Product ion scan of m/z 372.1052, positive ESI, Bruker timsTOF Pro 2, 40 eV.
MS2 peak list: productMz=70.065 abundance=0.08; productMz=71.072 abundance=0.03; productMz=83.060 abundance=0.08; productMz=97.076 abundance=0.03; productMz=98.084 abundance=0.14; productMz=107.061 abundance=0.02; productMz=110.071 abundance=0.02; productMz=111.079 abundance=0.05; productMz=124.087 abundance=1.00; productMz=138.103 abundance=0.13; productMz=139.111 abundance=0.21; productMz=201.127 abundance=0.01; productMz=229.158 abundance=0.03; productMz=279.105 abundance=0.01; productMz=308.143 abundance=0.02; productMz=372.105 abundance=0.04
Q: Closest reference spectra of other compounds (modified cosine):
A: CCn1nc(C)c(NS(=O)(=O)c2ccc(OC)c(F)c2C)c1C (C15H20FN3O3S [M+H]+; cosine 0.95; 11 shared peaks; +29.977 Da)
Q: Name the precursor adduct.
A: [M+H]+
Q: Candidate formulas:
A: C23H17NO2S (-0.2 ppm), C15H21N3O4S2 (+1.6 ppm), C14H20ClF2NO6 (+8.6 ppm); 122 CHNOPSFCl formulas within 10 ppm
Q: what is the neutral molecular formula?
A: C15H21N3O4S2
Q: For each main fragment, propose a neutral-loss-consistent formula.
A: 138.103 C7H12N3+, 124.087 C6H10N3+, 97.076 C5H9N2+
Q: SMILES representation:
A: CCn1nc(C)c(NS(=O)(=O)c2cc(S(C)(=O)=O)ccc2C)c1C
